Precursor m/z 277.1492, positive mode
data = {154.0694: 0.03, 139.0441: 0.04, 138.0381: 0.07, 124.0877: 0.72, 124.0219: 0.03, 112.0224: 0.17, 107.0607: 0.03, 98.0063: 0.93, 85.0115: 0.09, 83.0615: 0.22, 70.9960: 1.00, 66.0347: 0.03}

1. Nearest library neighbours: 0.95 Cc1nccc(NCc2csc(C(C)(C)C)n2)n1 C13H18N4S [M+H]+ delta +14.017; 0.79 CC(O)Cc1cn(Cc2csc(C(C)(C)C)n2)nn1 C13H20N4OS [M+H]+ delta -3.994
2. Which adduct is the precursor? [M+H]+
3. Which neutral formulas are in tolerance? C15H26Cl2 (+2.8 ppm), C14H20N4S (+3.8 ppm), C10H20N4O5 (-5.2 ppm), C11H24N4S2 (-8.4 ppm), C13H24O4S (+8.7 ppm); 14 CHNOPSFCl formulas within 10 ppm
4. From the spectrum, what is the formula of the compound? C14H20N4S
5. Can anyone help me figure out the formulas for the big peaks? 139.0441 C7H9NS+, 138.0381 C7H8NS+, 124.0877 C6H10N3+, 107.0607 C6H7N2+, 98.0063 C4H4NS+
6. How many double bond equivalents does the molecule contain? 7
7. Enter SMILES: Cc1cc(NCc2csc(C(C)(C)C)n2)nc(C)n1
8. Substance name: N-[(2-tert-butyl-1,3-thiazol-4-yl)methyl]-2,6-dimethylpyrimidin-4-amine
9. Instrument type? Bruker timsTOF Pro 2
10. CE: 60 eV
